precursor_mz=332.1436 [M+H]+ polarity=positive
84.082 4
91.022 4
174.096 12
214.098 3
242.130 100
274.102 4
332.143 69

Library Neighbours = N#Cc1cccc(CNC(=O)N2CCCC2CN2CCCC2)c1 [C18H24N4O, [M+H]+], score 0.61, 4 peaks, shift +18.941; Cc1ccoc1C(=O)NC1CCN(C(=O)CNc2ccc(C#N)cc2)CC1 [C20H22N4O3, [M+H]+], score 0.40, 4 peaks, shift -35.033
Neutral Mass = 331.1354
Formula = C17H21N3O2S
Fragments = 242.130 C14H16N3O+, 174.096 C8H16NOS+, 84.082 C5H10N+
Smiles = CC1CN(C2CCN(c3ccc(C#N)cc3)C2=O)CC(C)S1=O
Instrument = Bruker timsTOF Pro 2
Collision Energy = 20 eV
Ccs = 186.1
